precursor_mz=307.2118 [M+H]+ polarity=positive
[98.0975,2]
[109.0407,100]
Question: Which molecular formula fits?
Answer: C16H26N4O2
Question: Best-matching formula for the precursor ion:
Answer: C16H27N4O2+
Question: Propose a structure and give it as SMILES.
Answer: C(=O)(c1cc(C)n(C(C)(C)C)n1)N(CC(N)=O)C1CCCC1
Question: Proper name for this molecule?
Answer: 2-[1-(1-tert-butyl-5-methyl-1H-pyrazol-3-yl)-N-cyclopentylformamido]acetamide
Question: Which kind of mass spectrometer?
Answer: Bruker timsTOF Pro 2
Question: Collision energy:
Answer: 60 eV
Question: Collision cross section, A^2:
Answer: 175.5
